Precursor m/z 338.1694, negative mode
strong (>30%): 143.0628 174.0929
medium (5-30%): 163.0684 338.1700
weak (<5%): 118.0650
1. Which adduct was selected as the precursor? [M-H]-
2. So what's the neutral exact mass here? 339.1758
3. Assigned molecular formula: C17H23F2N3O2
4. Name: N-[4-(1-{[cyclopropyl(2,2-difluoroethyl)carbamoyl]amino}ethyl)phenyl]propanamide
5. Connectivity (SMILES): CCC(=O)Nc1ccc(C(C)NC(=O)N(CC(F)F)C2CC2)cc1
6. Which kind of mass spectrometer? Bruker timsTOF Pro 2
7. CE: 20 eV
8. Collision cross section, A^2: 190.1
